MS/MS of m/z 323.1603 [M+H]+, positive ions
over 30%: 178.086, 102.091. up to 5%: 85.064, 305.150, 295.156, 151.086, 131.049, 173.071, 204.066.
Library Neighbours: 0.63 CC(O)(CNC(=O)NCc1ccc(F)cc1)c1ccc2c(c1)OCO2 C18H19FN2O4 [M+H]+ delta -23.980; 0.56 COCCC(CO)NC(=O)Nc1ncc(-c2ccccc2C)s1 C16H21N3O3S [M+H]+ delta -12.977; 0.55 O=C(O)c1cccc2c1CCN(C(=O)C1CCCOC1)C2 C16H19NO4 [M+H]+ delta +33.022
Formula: C16H22N2O5
Fragments: 305.150 C16H21N2O4+, 178.086 C10H12NO2+, 102.091 C5H12NO+, 85.064 C5H9O+
Smiles: CC(O)(CNC(=O)NC1CCOCC1)c1ccc2c(c1)OCO2
Instrument: Orbitrap ID-X
Collision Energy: NCE 30
